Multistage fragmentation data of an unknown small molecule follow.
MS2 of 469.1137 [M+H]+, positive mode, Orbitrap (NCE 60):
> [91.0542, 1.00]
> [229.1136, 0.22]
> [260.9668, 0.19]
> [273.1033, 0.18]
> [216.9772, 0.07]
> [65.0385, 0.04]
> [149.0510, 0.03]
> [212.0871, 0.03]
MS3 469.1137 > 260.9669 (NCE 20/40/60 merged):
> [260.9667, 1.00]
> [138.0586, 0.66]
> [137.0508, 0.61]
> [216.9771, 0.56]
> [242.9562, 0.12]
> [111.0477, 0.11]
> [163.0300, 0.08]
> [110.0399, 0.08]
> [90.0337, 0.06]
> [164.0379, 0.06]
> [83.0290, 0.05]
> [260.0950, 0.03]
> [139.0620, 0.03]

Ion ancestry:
C21H27BrFN2O4+ -(C13H20O2)-> C8H7BrFN2O2+
Formula	C21H26BrFN2O4
Smiles	N(C(=O)OC(C)(C)C)c1cc(Br)c(NCC(O)COCc2ccccc2)cc1F
